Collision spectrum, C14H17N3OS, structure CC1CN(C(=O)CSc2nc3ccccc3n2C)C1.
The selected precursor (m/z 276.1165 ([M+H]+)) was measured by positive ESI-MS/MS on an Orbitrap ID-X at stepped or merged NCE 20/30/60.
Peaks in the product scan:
84.0808 (5)
119.0604 (12)
131.0605 (4)
132.0682 (11)
133.0761 (10)
144.0683 (4)
145.0761 (9)
163.0326 (14)
177.0483 (28)
205.0433 (100)
276.1170 (4)
